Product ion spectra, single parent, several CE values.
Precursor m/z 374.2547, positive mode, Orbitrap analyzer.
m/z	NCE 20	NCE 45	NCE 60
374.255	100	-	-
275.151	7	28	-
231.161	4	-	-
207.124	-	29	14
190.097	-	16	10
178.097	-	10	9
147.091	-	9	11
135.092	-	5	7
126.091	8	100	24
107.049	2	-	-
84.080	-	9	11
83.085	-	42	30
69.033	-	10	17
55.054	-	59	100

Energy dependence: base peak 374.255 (C20H32N5O2+) at low CE -> 55.054 (C4H7+) at high CE.
Question: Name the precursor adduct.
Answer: [M+H]+
Question: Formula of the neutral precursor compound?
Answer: C20H31N5O2
Question: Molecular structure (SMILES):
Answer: CC1CCN(C(=O)N2CC(CNC(=O)C3CC3)C(c3cncn3C)C2)CC1
